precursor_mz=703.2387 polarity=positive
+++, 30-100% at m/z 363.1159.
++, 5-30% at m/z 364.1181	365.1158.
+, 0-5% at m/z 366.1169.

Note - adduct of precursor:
[2M+Na]+
Molecular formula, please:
C16H21FN2O3S
MS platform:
Bruker timsTOF Pro 2
CE:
20/40/60 eV combined
Collision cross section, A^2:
245.8
